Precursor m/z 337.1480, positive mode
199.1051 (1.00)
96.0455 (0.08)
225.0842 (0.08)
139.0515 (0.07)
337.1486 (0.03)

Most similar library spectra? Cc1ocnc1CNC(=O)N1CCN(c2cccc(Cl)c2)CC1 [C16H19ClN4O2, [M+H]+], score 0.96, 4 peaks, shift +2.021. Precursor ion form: [M+H]+. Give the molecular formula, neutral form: C16H18F2N4O2. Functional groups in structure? aniline nitrogen; urea; benzene ring; piperazine; aryl fluoride. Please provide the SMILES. Cc1ocnc1CNC(=O)N1CCN(c2cc(F)ccc2F)CC1. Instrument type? Bruker timsTOF Pro 2. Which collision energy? 20 eV. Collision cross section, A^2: 180.6.
